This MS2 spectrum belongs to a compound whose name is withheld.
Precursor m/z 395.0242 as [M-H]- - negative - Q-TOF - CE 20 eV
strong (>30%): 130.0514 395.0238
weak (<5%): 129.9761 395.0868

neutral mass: 396.0321
precursor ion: C16H16BrN2O5-
fragments: 130.0514 C5H8NO3-
formula: C16H17BrN2O5
rdbe: 9
groups: carboxylic acid, amide, lactam, benzene ring, morpholine, aryl bromide
smiles: O=C(O)C1CN(C(=O)C2CCN(c3ccccc3Br)C2=O)CCO1
